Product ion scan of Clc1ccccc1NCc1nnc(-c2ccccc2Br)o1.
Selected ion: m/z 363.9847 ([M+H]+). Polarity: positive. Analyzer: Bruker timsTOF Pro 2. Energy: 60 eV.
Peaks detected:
Intense | 77.0388	140.0266
Moderate | 104.0501	154.9475	182.9403	182.9464
Faint | 102.0342	142.0194
CCS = 168.8
